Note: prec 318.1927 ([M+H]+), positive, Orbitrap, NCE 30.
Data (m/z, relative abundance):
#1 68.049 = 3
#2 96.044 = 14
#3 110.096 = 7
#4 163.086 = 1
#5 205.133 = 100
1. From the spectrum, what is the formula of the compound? C16H23N5O2
2. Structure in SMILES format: COCc1cn(C2CC3CCC(C2)N3Cc2coc(C)n2)nn1
